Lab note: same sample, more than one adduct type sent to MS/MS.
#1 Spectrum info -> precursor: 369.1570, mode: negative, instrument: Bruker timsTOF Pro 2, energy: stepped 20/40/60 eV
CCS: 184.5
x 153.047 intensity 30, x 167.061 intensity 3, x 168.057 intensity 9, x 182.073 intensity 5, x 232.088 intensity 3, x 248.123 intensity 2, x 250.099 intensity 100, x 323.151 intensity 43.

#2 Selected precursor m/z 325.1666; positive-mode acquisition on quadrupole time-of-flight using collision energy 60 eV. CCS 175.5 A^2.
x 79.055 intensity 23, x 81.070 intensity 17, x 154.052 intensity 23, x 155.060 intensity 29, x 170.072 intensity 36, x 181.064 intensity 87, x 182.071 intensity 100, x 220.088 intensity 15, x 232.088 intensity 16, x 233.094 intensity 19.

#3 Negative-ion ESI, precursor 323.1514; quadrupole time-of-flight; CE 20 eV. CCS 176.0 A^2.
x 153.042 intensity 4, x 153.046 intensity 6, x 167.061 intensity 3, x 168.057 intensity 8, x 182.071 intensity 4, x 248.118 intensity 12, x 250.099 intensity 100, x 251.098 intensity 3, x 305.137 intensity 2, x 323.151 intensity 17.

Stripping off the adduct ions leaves 324.1588 from 369.1570 as [M+HCOO]-; 324.1593 from 325.1666 as [M+H]+; 324.1587 from 323.1514 as [M-H]-.
Formula: C18H20N4O2
Fragments: from the [M+H]+ precursor, 182.071 C11H8N3+; 170.072 C10H8N3+; 155.060 C10H7N2+; 154.052 C10H6N2+; 79.055 C6H7+
Smiles: CNC(=O)CC1(O)CCCN(c2c(C#N)cnc3ccccc23)C1
